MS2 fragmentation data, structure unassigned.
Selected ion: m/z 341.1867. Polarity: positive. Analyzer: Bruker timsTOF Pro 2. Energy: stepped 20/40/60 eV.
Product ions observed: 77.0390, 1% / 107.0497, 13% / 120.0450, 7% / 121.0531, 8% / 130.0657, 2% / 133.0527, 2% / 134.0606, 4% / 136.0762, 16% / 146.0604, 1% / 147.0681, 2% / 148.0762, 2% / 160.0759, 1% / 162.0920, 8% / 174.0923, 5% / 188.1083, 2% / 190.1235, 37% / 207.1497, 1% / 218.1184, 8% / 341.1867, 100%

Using [M+H]+, the arithmetic 341.1867 - 1.0073 gives 340.1794 Da for M.
There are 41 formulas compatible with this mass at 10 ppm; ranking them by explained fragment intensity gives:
C17H25FN2O4 -1.2 ppm, 100%
C20H24N2O3 +2.1 ppm, 100%
C15H25ClN6O +4.7 ppm, 100%
Rather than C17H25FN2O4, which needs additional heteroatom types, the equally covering C20H24N2O3 is selected (+2.1 ppm, RDBE 10).
MS2 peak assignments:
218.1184 C13H16NO2+, loss of C7H9NO
190.1235 C12H16NO+, loss of C8H9NO2
162.0920 C10H12NO+, loss of C10H13NO2
136.0762 C8H10NO+, loss of C12H15NO2
121.0531 C7H7NO+, loss of C13H18NO2
120.0450 C7H6NO+, loss of C13H19NO2
107.0497 C7H7O+, loss of C13H18N2O2; hydroxybenzyl
Annotated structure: 2-(4-hydroxyphenyl)-N-[1-(2-methoxyphenyl)piperidin-4-yl]acetamide (C20H24N2O3), COc1ccccc1N1CCC(NC(=O)Cc2ccc(O)cc2)CC1
